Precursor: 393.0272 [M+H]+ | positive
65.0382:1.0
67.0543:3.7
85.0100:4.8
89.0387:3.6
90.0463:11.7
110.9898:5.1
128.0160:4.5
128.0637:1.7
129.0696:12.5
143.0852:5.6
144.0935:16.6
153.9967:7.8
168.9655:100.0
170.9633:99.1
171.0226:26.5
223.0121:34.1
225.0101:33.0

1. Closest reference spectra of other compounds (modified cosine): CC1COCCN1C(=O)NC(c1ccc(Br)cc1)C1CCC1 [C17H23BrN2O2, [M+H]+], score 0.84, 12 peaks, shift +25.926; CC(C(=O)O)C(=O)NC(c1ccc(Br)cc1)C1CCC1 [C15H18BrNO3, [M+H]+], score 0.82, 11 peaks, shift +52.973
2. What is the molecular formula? C17H17BrN2O2S
3. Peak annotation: 223.0121 C11H12Br+; 171.0226 C6H7N2O2S+; 168.9655 C7H6Br+
4. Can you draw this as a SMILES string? C1(C(NC(=O)c2cc(C(N)=O)cs2)c2ccc(Br)cc2)CCC1
5. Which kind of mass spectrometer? Bruker timsTOF Pro 2
6. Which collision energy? stepped 20/40/60 eV
7. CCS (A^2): 188.9
